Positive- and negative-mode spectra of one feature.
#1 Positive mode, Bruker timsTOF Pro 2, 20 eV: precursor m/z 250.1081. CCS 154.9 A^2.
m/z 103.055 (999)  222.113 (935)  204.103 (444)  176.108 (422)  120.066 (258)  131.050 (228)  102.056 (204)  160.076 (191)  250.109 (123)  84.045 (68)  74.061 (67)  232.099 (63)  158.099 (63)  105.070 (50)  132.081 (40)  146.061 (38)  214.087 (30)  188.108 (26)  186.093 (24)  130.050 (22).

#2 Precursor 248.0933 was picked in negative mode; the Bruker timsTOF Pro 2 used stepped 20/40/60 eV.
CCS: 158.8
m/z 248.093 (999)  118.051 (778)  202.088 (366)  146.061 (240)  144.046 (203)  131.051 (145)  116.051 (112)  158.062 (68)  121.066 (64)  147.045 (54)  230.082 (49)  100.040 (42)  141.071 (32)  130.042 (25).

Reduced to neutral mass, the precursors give 249.1008 from 250.1081 as [M+H]+; 249.1006 from 248.0933 as [M-H]-.
formula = C13H15NO4
fragments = from the [M+H]+ precursor, 222.113 C12H16NO3+, 204.103 C12H14NO2+, 176.108 C11H14NO+, 120.066 C4H10NO3+, 103.055 C8H7+
name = 3-({bicyclo[4.2.0]octa-1,3,5-trien-7-yl}formamido)-2-hydroxy-2-methylpropanoic acid
smiles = CC(O)(CNC(=O)C1Cc2ccccc21)C(=O)O
